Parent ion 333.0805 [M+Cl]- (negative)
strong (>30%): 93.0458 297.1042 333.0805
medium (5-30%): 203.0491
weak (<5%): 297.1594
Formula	C12H18N4O3S
Fragments	297.1042 C12H17N4O3S-; 203.0491 C7H11N2O3S-; 93.0458 C5H5N2-
Smiles	c1cnccc1NC(=O)NC1CCN(S(C)(=O)=O)CC1
Instrument	Bruker timsTOF Pro 2
Collision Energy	stepped 20/40/60 eV
Ccs	244.9
